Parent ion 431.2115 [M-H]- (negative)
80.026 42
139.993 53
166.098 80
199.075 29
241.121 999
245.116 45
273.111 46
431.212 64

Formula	C22H32N4O3S
Groups	amide, sulfonamide, benzene ring, pyrazole
Smiles	CCN(C1CCCCC1)S(=O)(=O)c1ccc(C(=O)Nc2cc(C)nn2C(C)C)cc1
Instrument	Orbitrap ID-X
Collision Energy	45% (normalized)
